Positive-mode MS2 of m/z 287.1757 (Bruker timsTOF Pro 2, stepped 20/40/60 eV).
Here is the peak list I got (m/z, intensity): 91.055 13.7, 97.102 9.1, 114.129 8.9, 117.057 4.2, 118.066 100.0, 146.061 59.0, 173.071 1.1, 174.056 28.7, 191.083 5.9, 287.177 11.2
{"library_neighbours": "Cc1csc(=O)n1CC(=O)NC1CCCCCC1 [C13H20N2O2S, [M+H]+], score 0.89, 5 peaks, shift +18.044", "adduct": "[M+H-H2O]+", "neutral_mass": "304.1787", "candidate_formulas": "C17H24N2O3 (+1.0 ppm), C12H25ClN6O (+3.8 ppm), C15H29O4P (-4.5 ppm), C17H27ClF2 (+6.8 ppm), C15H23F3N2O (+9.0 ppm); 15 CHNOPSFCl formulas within 10 ppm", "formula": "C17H24N2O3", "fragments": "174.056 C10H8NO2+; 146.061 C9H8NO+; 118.066 C8H8N+", "smiles": "O=C(COCC1CC1)NCc1ccnc(OC2CCCC2)c1"}
